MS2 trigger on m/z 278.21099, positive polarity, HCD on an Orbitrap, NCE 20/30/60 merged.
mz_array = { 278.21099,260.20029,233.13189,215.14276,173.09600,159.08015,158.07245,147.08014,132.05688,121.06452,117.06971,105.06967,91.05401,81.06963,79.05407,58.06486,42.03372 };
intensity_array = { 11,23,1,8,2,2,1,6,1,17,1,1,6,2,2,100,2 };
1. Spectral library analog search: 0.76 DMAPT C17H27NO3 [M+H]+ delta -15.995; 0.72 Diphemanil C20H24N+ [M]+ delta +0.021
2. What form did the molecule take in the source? [M+H]+
3. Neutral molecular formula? C17H27NO2
4. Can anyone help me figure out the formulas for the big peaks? 260.20029 C17H26NO+, 215.14276 C15H19O+, 121.06452 C8H9O+, 91.05401 C7H7+, 58.06486 C3H8N+
5. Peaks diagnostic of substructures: 91.05401 = benzyl/tropylium, 58.06486 = dimethyliminium
6. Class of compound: Phenol ethers / Anisoles
7. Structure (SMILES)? COc1ccc(C(CN(C)C)C2(O)CCCCC2)cc1
8. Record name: venlafaxine
